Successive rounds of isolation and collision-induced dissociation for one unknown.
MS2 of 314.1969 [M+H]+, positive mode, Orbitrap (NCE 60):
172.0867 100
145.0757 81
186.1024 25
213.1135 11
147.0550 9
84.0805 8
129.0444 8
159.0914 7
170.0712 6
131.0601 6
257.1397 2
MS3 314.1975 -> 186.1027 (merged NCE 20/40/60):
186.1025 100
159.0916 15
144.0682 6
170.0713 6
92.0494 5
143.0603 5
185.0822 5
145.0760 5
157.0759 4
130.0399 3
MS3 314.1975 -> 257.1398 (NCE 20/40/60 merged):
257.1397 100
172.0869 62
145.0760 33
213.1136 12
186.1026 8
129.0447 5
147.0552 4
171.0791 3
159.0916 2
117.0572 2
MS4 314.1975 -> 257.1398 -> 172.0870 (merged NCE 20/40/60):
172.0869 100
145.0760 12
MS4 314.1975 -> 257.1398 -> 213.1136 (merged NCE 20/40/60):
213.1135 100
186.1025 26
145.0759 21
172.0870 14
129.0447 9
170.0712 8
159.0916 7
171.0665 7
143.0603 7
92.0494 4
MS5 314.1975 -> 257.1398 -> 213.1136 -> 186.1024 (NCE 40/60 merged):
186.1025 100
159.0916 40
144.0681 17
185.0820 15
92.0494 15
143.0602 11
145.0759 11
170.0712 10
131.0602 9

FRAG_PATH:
C17H24N5O+ -(C6H12N2O)-> C11H12N3+
C17H24N5O+ -(C3H7N)-> C14H17N4O+ -(C4H7NO)-> C10H10N3+
C17H24N5O+ -(C3H7N)-> C14H17N4O+ -(C2H4O)-> C12H13N4+ -(CHN)-> C11H12N3+
Provide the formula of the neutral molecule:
C17H23N5O
Q: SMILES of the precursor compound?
c1(N2CCN(C)CC2)nc2ccccc2nc1N1CCOCC1
